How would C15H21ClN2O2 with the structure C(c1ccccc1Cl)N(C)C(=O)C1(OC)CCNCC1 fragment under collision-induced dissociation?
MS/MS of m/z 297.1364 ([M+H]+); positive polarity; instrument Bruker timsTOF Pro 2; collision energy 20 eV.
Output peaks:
over 30% at m/z 114.092 [C6H12NO+] 156.058 [C8H11ClN+].
5 to 30% at m/z 85.065 [C5H9O+] 125.015 [C7H6Cl+] 168.058 [C9H11ClN+] 297.136 [C15H22ClN2O2+].
up to 5% at m/z 110.060 [C6H8NO+].
Collision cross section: 165.8
